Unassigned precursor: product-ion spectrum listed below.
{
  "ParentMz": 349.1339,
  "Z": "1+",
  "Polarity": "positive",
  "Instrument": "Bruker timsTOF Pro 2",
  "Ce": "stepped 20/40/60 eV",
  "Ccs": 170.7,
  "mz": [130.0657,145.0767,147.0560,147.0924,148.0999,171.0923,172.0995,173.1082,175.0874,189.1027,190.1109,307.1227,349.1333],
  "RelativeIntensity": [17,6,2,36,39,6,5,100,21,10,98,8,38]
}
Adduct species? [M+H]+. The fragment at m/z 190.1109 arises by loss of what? C5H7N2O2S. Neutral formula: C16H20N4O3S. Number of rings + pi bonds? 9. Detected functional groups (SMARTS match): amide; aniline nitrogen; sulfonamide; benzene ring; imidazole. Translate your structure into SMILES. CC(=O)Nc1cccc2c1N(S(=O)(=O)c1cn(C)c(C)n1)CCC2.
